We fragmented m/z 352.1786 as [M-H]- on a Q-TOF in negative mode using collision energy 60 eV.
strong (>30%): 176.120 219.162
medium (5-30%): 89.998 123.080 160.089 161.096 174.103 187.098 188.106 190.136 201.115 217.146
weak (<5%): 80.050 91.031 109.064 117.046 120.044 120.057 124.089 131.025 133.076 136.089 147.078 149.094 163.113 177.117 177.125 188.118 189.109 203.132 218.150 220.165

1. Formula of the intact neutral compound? C19H23N5O2
2. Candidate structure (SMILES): Cc1oc(C#N)cc1C(=O)N1CC(c2nc(C(C)C)n[nH]2)C(C2CC2)C1
